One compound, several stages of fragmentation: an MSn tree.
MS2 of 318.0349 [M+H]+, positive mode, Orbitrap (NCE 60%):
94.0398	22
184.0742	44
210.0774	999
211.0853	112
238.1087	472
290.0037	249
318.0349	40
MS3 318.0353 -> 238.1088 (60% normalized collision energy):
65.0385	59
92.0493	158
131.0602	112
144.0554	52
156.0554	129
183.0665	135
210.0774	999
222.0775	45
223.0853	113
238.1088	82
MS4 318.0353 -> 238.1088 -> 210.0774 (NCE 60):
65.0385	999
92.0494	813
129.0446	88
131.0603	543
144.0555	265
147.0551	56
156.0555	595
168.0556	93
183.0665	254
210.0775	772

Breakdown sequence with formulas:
C13H13BrN5+ -(BrH)-> C13H12N5+ -(C2H4)-> C11H8N5+
1. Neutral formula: C13H12BrN5
2. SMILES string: CCn1cnc2c(Nc3cccc(Br)c3)ncnc21
